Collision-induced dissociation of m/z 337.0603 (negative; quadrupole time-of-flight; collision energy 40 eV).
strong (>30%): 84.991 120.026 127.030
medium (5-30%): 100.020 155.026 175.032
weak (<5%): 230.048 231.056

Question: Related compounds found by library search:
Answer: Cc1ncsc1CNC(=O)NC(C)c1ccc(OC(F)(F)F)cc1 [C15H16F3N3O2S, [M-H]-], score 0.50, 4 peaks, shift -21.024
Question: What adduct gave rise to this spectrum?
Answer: [M-H]-
Question: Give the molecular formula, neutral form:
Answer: C16H10F4N2O2
Question: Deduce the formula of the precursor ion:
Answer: C16H9F4N2O2-
Question: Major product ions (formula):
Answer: 175.032 C9H4FN2O-, 127.030 C8H3N2-, 120.026 C7H3FN-, 100.020 C7H2N-, 84.991 CF3O-
Question: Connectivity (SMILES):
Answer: N#Cc1ccc(CNC(=O)c2ccccc2OC(F)(F)F)c(F)c1
